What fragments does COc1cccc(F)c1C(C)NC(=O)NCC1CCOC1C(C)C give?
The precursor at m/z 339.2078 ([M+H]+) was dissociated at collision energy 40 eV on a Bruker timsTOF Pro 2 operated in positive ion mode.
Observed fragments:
strong (>30%): 109.1015 [C8H13+] 153.0713 [C9H10FO+]
medium (5-30%): 67.0544 [C5H7+] 83.0856 [C6H11+] 103.0546 [C8H7+] 127.1122 [C8H15O+] 138.0475 [C8H7FO+] 144.1389 [C8H18NO+]
CCS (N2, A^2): 179.6
